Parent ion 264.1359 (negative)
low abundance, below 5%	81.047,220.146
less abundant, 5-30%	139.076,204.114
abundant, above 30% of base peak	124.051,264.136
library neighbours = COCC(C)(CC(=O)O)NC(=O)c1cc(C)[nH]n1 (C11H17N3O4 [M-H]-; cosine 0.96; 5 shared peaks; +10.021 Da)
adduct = [M-H]-
candidate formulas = C13H19N3O3 (+2.0 ppm), C8H20ClN7O (+5.2 ppm), C13H19F4N (-8.2 ppm), C13H22ClF2N (+8.6 ppm); 10 CHNOPSFCl formulas within 10 ppm
formula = C13H19N3O3
smiles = Cc1cc(C(=O)NC2(CC(=O)O)CCCCC2)n[nH]1
instrument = Bruker timsTOF Pro 2
collision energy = 20/40/60 eV combined
ccs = 164.4
